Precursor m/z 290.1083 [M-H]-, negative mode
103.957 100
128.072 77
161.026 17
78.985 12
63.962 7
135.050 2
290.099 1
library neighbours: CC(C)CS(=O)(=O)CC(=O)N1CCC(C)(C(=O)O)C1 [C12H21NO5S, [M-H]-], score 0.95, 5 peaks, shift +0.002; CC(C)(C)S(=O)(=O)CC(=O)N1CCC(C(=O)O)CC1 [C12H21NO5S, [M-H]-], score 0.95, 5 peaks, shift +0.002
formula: C12H21NO5S
fragments: 161.026 C6H9O3S-, 128.072 C6H10NO2-, 103.957 C2O3S-, 78.985 CH3O2S-, 63.962 O2S-
groups: carboxylic acid, amide, sulfone, piperidine
smiles: CC(C)CS(=O)(=O)CC(=O)N1CCCC(C(=O)O)C1
instrument: Bruker timsTOF Pro 2
collision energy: 60 eV
ccs: 164.2
